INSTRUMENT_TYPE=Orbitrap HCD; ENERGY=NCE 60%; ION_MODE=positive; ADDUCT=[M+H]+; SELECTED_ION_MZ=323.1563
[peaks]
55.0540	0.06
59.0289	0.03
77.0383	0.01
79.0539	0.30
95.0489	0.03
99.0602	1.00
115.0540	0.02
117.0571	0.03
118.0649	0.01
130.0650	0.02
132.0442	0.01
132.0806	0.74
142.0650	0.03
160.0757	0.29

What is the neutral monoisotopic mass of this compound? 322.1493. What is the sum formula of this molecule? C17H20F2N2O2. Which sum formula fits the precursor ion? C17H21F2N2O2+. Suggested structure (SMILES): NC(=O)C1Cc2ccccc2N(C(=O)C2CCCC(F)(F)C2)C1.
